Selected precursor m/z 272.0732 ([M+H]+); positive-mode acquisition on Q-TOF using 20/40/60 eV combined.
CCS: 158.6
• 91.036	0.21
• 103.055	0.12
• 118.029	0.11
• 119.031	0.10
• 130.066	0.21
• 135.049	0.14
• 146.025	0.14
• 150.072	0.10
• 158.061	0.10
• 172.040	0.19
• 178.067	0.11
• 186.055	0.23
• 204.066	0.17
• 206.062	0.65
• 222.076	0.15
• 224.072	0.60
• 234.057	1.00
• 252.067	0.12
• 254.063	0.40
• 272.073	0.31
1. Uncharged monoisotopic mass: 271.0656
2. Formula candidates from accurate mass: C12H11F2NO4 (+1.1 ppm), C6H15FN5O2PS (-3.3 ppm), C7H12ClF2N5O2 (+4.3 ppm); 29 CHNOPSFCl formulas within 10 ppm
3. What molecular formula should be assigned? C12H11F2NO4
4. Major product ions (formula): 254.063 C12H10F2NO3+; 224.072 C11H11FNO3+; 186.055 C11H8NO2+; 172.040 C10H6NO2+; 91.036 C4H5F2+
5. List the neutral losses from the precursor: H2O (water) to 254.063
6. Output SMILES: CC1(C(=O)Nc2ccc(O)c(C(=O)O)c2)CC1(F)F
